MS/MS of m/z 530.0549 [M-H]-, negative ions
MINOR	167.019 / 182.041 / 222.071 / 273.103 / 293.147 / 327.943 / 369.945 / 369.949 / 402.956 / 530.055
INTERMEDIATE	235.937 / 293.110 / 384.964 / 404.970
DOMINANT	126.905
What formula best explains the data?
C21H21F3IN3O2
Composition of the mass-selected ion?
C21H20F3IN3O2-
Which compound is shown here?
Cobimetinib
Structure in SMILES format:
O=C(c1ccc(F)c(F)c1Nc1ccc(I)cc1F)N1CC(O)(C2CCCCN2)C1
Instrument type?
Orbitrap ID-X
Which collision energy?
merged NCE 20/30/60
